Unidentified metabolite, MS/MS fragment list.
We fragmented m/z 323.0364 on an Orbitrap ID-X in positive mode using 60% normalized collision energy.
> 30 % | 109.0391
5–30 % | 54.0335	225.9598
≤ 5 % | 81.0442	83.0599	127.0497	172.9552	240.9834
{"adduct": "[M+H]+", "formula": "C13H11ClN4O2S", "smiles": "COc1ccc(Cl)c2sc(NC(=O)c3ccnn3C)nc12"}
